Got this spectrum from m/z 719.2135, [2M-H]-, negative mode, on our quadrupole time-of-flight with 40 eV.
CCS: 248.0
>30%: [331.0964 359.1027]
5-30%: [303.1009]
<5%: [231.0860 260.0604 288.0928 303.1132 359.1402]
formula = C16H17ClN6O2
name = 5-[1-({7-chloro-4-oxo-4H-pyrido[1,2-a]pyrimidin-2-yl}methyl)piperidin-2-yl]-2,3-dihydro-1H-1,2,4-triazol-3-one
smiles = O=c1nc(C2CCCCN2Cc2cc(=O)n3cc(Cl)ccc3n2)[nH][nH]1
